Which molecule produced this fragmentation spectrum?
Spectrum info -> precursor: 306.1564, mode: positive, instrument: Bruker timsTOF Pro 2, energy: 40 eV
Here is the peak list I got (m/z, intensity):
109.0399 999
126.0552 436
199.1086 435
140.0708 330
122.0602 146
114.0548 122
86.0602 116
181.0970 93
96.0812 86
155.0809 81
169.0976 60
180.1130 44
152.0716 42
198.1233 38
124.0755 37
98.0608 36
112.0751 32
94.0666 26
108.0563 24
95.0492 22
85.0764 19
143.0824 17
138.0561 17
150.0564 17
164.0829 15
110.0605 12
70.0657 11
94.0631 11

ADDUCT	[M+H]+
FORMULA	C14H19N5O3
RDBE	8
SMILES	CNC(=O)C1CC(=O)N(C2CN(C(=O)c3cn[nH]c3C)C2)C1
